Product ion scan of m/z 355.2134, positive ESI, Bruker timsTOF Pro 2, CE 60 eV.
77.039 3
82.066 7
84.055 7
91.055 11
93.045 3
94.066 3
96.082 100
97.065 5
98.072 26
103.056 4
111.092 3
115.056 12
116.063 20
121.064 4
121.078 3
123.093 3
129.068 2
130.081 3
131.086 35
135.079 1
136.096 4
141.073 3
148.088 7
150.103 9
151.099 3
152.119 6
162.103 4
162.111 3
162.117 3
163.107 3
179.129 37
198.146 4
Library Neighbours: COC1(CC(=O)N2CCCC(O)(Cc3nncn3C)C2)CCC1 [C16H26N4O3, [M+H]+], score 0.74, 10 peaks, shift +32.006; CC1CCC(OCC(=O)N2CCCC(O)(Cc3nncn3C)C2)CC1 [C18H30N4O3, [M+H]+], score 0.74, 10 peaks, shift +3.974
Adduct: [M+H]+
Candidate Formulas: C12H28ClFN8O (+0.7 ppm), C20H26N4O2 (+1.5 ppm), C13H23FN10O (+5.9 ppm), C17H27F5N2 (-9.4 ppm); 41 CHNOPSFCl formulas within 10 ppm
Formula: C20H26N4O2
Precursor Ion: C20H27N4O2+
Rdbe: 10
Groups: amide; alcohol; benzene ring; piperidine
Smiles: Cn1cnnc1CC1(O)CCCN(C(=O)Cc2cccc(C3CC3)c2)C1
Name: 2-(3-cyclopropylphenyl)-1-{3-hydroxy-3-[(4-methyl-4H-1,2,4-triazol-3-yl)methyl]piperidin-1-yl}ethan-1-one
